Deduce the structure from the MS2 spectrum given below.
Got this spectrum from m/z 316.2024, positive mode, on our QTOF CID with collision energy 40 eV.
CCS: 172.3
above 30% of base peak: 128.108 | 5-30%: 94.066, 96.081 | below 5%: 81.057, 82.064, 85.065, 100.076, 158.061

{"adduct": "[M+H]+", "fragments": "128.108 C7H14NO+, 96.081 C6H10N+, 94.066 C6H8N+", "formula": "C18H25N3O2", "rdbe": "8", "smiles": "COC1CC(CN(C)Cc2cc3ccccc3[nH]c2=O)N(C)C1", "name": "3-[({[(2S,4S)-4-methoxy-1-methylpyrrolidin-2-yl]methyl}(methyl)amino)methyl]-1,2-dihydroquinolin-2-one"}
